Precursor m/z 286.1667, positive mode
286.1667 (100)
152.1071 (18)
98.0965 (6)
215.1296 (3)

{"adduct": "[M+H]+", "formula": "C15H19N5O", "smiles": "C=CC(=O)N1CC(Nc2ncnc3[nH]ccc23)CCC1C", "instrument": "Orbitrap ID-X", "collision_energy": "NCE 20"}
